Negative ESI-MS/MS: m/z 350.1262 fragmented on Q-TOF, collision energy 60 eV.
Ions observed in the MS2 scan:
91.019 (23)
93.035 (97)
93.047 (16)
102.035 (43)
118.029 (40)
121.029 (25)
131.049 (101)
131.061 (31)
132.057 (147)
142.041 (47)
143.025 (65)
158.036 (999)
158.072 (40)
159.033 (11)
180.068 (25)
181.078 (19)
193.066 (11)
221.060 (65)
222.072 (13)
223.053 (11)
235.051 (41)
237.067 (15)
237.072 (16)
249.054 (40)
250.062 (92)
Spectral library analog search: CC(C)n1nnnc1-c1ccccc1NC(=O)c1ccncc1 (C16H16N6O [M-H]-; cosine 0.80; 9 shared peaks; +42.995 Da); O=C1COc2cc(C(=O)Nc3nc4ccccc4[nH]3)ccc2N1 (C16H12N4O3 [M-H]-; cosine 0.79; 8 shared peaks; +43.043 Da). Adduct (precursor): [M-H]-. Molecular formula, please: C18H17N5O3. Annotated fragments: 158.072 C9H8N3-; 118.029 C7H4NO-; 102.035 C7H4N-; 93.035 C6H5O-. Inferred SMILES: CC(C)n1nnnc1-c1ccccc1NC(=O)c1ccc2c(c1)OCO2.
